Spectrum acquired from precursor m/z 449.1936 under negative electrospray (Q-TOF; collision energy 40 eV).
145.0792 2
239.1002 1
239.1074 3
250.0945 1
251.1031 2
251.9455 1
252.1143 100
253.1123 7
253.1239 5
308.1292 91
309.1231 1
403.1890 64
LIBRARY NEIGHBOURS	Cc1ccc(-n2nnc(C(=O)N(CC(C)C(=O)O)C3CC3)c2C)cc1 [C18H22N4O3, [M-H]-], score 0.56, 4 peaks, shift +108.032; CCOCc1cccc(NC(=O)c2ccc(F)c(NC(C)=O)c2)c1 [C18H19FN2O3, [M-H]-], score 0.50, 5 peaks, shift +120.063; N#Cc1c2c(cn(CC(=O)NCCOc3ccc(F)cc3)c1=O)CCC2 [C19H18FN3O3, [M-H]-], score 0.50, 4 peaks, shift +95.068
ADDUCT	[M+HCOO]-
NEUTRAL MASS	404.1961
FORMULA	C22H24N6O2
PRECURSOR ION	C23H25N6O4-
FRAGMENTS	403.1890 C22H23N6O2-; 252.1143 C15H14N3O-
NEUTRAL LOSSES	CH2O2 (formic acid from the adduct) to 403.1890
SMILES	c1cc(NC(=O)c2ccc(NCc3nccn3C)cc2)cc(N2CCNC2=O)c1C
